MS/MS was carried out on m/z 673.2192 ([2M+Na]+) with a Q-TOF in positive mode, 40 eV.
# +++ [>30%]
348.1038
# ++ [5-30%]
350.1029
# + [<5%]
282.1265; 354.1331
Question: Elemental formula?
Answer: C16H20FNO3S
Question: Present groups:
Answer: amide; sulfone; benzene ring; aryl fluoride
Question: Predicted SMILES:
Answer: Cc1ccc(F)c2c1N(C(=O)CC1CCS(=O)(=O)C1)CCC2
